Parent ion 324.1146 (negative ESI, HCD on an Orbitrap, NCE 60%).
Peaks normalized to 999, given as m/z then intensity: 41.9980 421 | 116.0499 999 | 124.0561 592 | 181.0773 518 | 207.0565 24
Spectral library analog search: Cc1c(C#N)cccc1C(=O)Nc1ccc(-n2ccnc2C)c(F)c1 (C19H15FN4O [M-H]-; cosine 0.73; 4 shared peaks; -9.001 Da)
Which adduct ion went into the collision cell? [M-H]-
What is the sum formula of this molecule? C18H16FN3O2
Best-matching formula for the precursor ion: C18H15FN3O2-
What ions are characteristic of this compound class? 41.9980 = cyanate
What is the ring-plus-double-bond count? 12
Putative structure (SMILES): Cc1ccc(NC(=O)CNC(=O)c2c[nH]c3ccccc23)cc1F
